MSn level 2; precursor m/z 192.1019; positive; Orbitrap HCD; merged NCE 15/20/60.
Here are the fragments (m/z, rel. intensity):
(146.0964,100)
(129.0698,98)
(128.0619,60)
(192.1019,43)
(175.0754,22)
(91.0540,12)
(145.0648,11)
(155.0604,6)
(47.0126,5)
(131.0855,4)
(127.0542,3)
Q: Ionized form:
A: [M+H]+
Q: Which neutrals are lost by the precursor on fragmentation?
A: H3N (ammonia) to 175.0754; CH2O2 (formic acid (or H2O + CO)) to 146.0964
Q: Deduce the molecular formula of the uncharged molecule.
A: C11H13NO2
Q: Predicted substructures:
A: carboxylic acid; primary amine; benzene ring
Q: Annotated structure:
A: NC1(C(=O)O)CCc2ccccc2C1
